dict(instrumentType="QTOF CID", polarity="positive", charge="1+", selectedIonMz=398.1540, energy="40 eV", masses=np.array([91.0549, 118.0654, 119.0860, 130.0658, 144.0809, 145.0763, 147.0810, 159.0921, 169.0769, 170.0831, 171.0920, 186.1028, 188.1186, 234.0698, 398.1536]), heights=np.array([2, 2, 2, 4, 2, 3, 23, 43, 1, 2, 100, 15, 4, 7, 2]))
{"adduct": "[M+H]+", "formula": "C21H23N3O3S", "smiles": "Cc1nn(-c2ccccc2)cc1CNS(=O)(=O)CCc1ccc2c(c1)CCO2", "name": "2-(2,3-dihydro-1-benzofuran-5-yl)-N-[(3-methyl-1-phenyl-1H-pyrazol-4-yl)methyl]ethane-1-sulfonamide"}
